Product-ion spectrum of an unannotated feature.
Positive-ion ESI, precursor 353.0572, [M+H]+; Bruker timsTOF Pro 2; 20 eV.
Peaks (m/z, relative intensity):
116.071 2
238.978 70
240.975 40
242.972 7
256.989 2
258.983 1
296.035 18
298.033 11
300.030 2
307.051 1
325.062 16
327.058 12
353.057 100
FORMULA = C15H14Cl2N4O2
SMILES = n1(-c2ccc(Cl)c(Cl)c2)cnc(C(=O)N2CC(=O)NC(C)C2)c1
NAME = 4-[1-(3,4-dichlorophenyl)-1H-imidazole-4-carbonyl]-6-methylpiperazin-2-one
